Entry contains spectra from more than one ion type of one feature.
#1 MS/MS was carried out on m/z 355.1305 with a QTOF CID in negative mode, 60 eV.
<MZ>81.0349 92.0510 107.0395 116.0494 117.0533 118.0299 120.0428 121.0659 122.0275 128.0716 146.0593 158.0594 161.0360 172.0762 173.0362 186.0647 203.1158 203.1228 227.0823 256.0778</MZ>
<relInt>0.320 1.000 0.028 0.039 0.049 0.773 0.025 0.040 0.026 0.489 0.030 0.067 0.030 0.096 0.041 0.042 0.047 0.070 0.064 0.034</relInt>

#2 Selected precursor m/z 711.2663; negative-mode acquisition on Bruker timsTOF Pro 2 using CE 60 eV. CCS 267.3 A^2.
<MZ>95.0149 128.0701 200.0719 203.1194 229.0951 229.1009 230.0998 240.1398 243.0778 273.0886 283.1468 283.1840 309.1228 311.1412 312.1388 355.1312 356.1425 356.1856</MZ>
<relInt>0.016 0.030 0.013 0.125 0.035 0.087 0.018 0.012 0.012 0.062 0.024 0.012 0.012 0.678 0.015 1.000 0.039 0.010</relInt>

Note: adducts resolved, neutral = 356.1378 from 355.1305 as [M-H]-, 356.1368 from 711.2663 as [2M-H]-.
1. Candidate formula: C19H20N2O5
2. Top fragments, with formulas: from the [M-H]- precursor, 227.0823 C13H11N2O2-, 128.0716 C6H10NO2-, 118.0299 C7H4NO-, 92.0510 C6H6N-, 81.0349 C5H5O-
3. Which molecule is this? 1-[4-(5-methylfuran-2-amido)benzoyl]piperidine-4-carboxylic acid
4. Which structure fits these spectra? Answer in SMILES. C1CC(C(=O)O)CCN1C(=O)c1ccc(NC(=O)c2ccc(C)o2)cc1
